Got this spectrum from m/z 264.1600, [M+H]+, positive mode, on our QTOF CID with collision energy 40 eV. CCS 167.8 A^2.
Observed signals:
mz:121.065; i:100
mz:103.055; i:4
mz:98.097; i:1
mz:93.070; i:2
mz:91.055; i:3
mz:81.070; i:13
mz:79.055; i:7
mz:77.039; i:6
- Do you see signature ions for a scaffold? 91.055 = benzyl/tropylium, 77.039 = phenyl
- What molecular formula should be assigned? C15H21NO3
- Best-matching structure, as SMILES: Cc1ccc(CC(=O)NC2CCC(O)CC2)cc1O
